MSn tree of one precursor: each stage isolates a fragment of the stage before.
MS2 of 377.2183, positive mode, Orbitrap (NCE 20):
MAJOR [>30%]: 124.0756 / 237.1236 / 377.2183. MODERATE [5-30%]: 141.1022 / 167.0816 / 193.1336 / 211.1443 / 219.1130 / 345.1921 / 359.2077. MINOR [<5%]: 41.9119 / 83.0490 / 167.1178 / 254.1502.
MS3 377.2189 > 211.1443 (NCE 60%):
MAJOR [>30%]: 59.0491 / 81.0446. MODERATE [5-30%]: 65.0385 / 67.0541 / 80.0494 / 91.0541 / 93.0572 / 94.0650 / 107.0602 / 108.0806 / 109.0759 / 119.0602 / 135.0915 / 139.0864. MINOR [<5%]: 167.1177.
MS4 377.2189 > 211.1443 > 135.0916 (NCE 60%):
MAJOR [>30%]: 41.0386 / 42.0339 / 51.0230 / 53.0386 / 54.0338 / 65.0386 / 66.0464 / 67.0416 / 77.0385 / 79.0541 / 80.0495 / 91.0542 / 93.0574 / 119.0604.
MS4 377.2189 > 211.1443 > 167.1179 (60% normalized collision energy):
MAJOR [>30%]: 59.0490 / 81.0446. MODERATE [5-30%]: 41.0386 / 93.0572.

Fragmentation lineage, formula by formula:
C19H29N4O4+ -(C8H10N2O2)-> C11H19N2O2+ -(C3H8O2)-> C8H11N2+
C19H29N4O4+ -(C8H10N2O2)-> C11H19N2O2+ -(C2H4O)-> C9H15N2O+
How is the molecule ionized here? [M+H]+. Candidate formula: C19H28N4O4. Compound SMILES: N(CCc1nc(C)oc1C)C(=O)c1c2c(nn1CCOC)C(C)OC(C)C2.
